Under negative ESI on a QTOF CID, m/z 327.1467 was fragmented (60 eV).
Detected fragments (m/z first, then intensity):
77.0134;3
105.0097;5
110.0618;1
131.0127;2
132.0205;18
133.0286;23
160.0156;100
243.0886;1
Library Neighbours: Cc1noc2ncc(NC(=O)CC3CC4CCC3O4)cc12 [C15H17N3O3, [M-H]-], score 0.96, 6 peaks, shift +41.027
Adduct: [M-H]-
Neutral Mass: 328.1535
Formula: C17H20N4O3
Precursor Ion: C17H19N4O3-
Rdbe: 10
Groups: amide, pyridine, piperidine
Smiles: Cc1noc2ncc(NC(=O)C3CCCN(C(=O)C4CC4)C3)cc12
